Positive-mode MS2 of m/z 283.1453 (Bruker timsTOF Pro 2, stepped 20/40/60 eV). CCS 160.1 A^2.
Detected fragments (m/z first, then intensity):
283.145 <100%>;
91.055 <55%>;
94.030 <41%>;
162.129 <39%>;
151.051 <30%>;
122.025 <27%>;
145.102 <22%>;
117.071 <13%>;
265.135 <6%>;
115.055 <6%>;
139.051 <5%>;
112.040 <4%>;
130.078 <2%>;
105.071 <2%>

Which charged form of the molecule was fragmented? [M+H]+. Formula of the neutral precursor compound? C17H18N2O2. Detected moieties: amide, phenol, benzene ring, pyridine, pyrrolidine. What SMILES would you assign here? O=C(c1ncccc1O)N1CCCC1Cc1ccccc1.
